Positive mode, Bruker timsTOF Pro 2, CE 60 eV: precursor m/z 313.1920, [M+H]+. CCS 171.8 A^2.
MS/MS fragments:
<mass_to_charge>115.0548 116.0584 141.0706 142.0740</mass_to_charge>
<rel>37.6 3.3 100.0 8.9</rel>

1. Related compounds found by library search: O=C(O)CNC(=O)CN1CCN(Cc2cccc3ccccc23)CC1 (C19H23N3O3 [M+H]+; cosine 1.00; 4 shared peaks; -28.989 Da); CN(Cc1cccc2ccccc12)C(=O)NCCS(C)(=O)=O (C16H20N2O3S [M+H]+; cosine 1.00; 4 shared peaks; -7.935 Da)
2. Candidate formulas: C10H26FN6O2P (+2.7 ppm), C18H29ClO2 (-2.8 ppm), C19H24N2O2 (+3.0 ppm), C13H26F2N2O4 (-4.3 ppm), C11H29ClN6S (-5.0 ppm); 26 CHNOPSFCl formulas within 10 ppm
3. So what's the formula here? C19H24N2O2
4. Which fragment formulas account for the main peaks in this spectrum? 141.0706 C11H9+
5. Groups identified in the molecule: urea; benzene ring
6. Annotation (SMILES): CC(NC(=O)N(C)Cc1ccc2ccccc2c1)C1CCCO1
